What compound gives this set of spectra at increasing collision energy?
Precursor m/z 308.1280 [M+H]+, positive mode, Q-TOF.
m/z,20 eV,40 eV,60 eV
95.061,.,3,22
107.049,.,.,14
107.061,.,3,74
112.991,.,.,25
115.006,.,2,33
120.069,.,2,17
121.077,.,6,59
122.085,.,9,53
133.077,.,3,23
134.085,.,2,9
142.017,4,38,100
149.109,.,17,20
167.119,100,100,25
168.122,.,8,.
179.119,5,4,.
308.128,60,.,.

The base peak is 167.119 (C9H15N2O+) when the collision energy is low and 142.017 (C5H5ClN3+) when it is high.
fragments: 167.119 C9H15N2O+; 142.017 C5H5ClN3+; 133.077 C8H9N2+; 122.085 C7H10N2+; 121.077 C7H9N2+; 115.006 C4H4ClN2+; 112.991 C4H2ClN2+; 107.061 C6H7N2+
formula: C14H18ClN5O
smiles: Cn1ccnc1C1OCCCC1CNc1ncc(Cl)cn1
